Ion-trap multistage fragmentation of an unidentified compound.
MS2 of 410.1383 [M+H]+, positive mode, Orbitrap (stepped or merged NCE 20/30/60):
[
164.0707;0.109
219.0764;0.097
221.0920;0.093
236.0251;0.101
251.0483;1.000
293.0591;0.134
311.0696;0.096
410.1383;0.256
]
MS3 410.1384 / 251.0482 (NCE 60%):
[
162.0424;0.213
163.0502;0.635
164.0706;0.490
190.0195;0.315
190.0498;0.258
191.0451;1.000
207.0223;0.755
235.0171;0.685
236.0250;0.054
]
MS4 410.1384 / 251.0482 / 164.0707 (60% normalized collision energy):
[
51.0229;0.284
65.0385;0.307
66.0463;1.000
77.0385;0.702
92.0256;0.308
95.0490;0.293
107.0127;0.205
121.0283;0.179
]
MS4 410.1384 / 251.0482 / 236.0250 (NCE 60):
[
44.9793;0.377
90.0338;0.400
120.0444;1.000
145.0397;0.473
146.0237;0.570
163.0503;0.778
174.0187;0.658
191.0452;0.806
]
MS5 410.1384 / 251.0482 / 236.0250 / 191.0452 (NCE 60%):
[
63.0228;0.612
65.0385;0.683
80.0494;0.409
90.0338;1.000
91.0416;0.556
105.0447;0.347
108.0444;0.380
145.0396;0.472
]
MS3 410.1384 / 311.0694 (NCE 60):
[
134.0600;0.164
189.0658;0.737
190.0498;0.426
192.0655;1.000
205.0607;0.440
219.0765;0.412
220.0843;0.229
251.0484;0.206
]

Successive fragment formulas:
C18H24N3O6S+, minus C7H13NO3 gives C11H11N2O3S+, minus CH3 gives C10H8N2O3S+, minus CHS gives C9H7N2O3+
{"formula": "C18H23N3O6S", "smiles": "COc1cc2[nH]c(CSCC(=O)NC(C(=O)O)C(C)C)nc(=O)c2cc1OC"}
